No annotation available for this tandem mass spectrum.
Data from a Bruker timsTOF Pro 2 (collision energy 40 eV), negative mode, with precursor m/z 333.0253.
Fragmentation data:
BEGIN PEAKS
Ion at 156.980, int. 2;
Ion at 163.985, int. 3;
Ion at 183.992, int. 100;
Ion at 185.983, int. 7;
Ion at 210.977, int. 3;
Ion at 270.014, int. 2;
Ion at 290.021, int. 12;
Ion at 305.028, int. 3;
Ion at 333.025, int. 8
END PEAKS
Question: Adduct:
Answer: [M-H]-
Question: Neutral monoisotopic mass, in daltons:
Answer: 334.0336
Question: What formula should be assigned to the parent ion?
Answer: C14H7F2N4O2S-
Question: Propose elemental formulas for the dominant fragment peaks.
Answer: 290.021 C13H6F2N3OS-, 210.977 C8HF2N2OS-, 183.992 C7H2F2N2S-
Question: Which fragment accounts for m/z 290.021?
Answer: C13H6F2N3OS-
Question: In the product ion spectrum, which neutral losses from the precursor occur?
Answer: CHNO (isocyanic acid) to 290.021
Question: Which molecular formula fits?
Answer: C14H8F2N4O2S
Question: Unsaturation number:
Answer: 12
Question: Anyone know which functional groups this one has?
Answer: amide; benzene ring; pyridine; thiazole; aryl fluoride
Question: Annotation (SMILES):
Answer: n1cc(C(N)=O)ccc1C(=O)Nc1nc2cc(F)c(F)cc2s1
